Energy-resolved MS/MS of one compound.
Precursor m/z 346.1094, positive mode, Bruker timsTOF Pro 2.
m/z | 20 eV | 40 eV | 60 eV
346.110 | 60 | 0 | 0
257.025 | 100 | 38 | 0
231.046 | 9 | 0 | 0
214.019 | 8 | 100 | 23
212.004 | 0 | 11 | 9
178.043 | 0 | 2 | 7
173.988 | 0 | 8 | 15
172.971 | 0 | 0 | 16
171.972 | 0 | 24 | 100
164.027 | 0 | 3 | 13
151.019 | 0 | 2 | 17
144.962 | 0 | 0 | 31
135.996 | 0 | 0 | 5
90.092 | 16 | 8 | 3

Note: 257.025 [C11H11Cl2N2O+] is the top peak at low CE, replaced by 171.972 [C7H4Cl2N+] once the energy is high.
Ion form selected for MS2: [M+H]+
Provide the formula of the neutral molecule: C15H21Cl2N3O2
Translate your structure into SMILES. CC(CO)N(C)C(=O)NC1CCN(c2ccc(Cl)cc2Cl)C1
